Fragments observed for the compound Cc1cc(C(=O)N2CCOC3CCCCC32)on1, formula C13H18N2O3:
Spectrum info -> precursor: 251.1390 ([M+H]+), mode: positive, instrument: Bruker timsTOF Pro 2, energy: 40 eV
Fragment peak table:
72.044 11 C3H6NO+
77.039 9 C6H5+
79.054 40 C6H7+
81.070 57 C6H9+
82.029 90 C4H4NO+
84.045 4 C4H6NO+
109.039 15 C5H5N2O+
110.024 100 C5H4NO2+
110.096 7 C7H12N+
153.067 18 C7H9N2O2+
154.050 12 C7H8NO3+
CCS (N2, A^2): 155.1
